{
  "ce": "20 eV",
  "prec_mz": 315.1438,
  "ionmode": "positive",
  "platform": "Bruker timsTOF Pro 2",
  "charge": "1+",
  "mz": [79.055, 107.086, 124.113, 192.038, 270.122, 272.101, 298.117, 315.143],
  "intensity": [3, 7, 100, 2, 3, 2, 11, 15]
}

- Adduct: [M+H]+
- neutral_monoisotopic_mass: 314.1354
- Exercise: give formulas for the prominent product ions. 298.117 C14H15F3N3O+; 270.122 C13H15F3N3+; 124.113 C8H14N+
- Which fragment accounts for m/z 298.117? C14H15F3N3O+
- Elemental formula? C14H17F3N4O
- Calc. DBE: 7
- Give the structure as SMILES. NC1CC12CCC(NC(=O)c1cc(C(F)(F)F)ncn1)CC2
